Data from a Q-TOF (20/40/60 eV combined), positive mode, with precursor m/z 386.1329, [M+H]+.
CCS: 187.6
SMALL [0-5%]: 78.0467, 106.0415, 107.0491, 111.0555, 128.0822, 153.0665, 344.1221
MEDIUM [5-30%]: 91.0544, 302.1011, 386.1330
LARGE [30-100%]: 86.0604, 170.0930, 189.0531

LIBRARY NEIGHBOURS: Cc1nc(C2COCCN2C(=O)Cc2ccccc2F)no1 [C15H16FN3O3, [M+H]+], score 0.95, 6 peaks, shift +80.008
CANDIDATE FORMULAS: C17H18F3N3O4 (+1.8 ppm), C12H19ClF3N7O2 (+4.0 ppm), C13H22F3N5OS2 (+10.0 ppm); 120 CHNOPSFCl formulas within 10 ppm
FORMULA: C17H18F3N3O4
FRAGMENTS: 302.1011 C14H15F3NO3+; 189.0531 C9H8F3O+; 128.0822 C5H10N3O+; 91.0544 C7H7+; 86.0604 C4H8NO+
NAME: 1-[3-(5-methyl-1,2,4-oxadiazol-3-yl)morpholin-4-yl]-2-[3-(2,2,2-trifluoroethoxy)phenyl]ethan-1-one
SMILES: Cc1nc(C2COCCN2C(=O)Cc2cccc(OCC(F)(F)F)c2)no1
